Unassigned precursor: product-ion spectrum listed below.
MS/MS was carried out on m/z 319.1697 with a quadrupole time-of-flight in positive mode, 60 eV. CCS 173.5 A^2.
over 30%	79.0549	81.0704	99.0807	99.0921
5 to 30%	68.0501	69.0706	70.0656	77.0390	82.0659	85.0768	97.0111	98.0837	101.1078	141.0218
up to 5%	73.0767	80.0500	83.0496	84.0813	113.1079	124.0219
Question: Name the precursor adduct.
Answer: [M+H]+
Question: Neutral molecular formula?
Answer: C14H26N2O4S
Question: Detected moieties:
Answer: amide; sulfonamide
Question: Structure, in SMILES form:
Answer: S(=O)(=O)(CC1CCOCC1)N1CCCN(C(=O)CC)CC1
Question: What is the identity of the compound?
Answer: 1-{4-[(oxan-4-yl)methanesulfonyl]-1,4-diazepan-1-yl}propan-1-one
